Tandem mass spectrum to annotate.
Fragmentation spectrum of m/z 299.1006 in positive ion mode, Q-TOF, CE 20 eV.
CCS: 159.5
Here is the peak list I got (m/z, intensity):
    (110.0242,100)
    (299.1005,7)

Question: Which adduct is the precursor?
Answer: [M+H]+
Question: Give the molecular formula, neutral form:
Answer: C14H13F3N2O2
Question: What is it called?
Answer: N-ethyl-5-methyl-N-[4-(trifluoromethyl)phenyl]-1,3-oxazole-4-carboxamide
Question: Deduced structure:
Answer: CCN(C(=O)c1ncoc1C)c1ccc(C(F)(F)F)cc1
